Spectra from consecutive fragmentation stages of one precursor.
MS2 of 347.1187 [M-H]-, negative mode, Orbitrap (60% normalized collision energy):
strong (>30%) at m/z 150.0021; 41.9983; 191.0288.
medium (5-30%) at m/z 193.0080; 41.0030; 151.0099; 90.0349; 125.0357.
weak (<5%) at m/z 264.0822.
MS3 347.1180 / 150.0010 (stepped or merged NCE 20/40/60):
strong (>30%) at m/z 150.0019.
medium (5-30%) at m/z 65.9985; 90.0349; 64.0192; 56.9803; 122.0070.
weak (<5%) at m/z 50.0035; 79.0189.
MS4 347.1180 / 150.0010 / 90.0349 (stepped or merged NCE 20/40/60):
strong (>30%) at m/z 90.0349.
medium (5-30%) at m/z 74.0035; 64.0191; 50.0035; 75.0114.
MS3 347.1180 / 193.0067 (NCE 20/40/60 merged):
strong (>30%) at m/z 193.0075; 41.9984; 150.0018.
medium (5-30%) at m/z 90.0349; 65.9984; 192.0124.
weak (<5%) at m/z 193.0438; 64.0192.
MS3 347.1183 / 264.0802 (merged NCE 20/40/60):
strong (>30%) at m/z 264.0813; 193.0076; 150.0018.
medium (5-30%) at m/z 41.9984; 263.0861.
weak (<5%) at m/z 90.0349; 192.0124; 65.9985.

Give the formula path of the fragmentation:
C16H19N4O3S-, minus C9H15N3O2 gives C7H4NOS-, minus COS gives C6H4N-
C16H19N4O3S-, minus C8H14N2O gives C8H5N2O2S-
C16H19N4O3S-, minus C4H5NO gives C12H14N3O2S-
FORMULA	C16H20N4O3S
SMILES	Cc1cc(C(=O)Nc2sc3c(c2C(N)=O)CCN(C(C)C)C3)no1
